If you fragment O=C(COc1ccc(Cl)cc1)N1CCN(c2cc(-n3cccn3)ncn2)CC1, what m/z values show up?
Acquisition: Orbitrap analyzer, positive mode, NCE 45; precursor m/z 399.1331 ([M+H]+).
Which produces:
strong (>30%): 174.0773 186.0772 188.0929 229.1192
medium (5-30%): 141.0100 162.0772 187.0849 399.1306
